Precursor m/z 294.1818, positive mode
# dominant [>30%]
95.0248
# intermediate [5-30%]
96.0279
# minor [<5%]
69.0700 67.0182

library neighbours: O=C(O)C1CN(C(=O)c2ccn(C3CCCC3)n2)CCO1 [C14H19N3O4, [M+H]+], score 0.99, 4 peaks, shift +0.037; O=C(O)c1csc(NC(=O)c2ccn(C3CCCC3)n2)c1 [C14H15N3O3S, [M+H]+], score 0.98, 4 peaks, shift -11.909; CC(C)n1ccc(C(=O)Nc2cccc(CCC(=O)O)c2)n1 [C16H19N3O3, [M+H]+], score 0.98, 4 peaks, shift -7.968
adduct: [M+H]+
formula: C15H23N3O3
groups: carboxylic acid, amide, pyrazole
name: 2-[(1-cyclopentyl-1H-pyrazol-3-yl)formamido]-4-methylpentanoic acid
smiles: CC(C)CC(NC(=O)c1ccn(C2CCCC2)n1)C(=O)O
instrument: Bruker timsTOF Pro 2
collision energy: 60 eV
ccs: 173.4
